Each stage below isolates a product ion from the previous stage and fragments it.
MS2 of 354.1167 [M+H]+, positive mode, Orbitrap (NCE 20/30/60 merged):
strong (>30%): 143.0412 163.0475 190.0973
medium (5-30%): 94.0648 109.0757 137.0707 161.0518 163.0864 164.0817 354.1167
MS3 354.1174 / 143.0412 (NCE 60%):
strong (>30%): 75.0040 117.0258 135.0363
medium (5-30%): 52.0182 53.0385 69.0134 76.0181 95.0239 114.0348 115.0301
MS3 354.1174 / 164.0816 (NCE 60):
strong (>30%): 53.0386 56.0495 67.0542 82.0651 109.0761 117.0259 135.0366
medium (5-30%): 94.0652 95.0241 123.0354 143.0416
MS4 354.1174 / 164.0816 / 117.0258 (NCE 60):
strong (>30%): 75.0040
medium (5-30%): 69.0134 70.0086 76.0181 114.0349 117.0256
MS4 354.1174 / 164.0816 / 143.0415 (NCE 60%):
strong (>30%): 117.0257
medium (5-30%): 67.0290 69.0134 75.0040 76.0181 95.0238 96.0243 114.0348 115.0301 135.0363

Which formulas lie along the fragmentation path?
C15H15F3N5O2+, minus C9H10FN3O2 gives C6H5F2N2+
C15H15F3N5O2+, minus C7H5F3N2O gives C8H10N3O+
1. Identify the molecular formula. C15H14F3N5O2
2. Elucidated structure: Cc1ccc(-c2noc(C(C)n3ccc(C(F)(F)F)n3)n2)c(=O)n1C
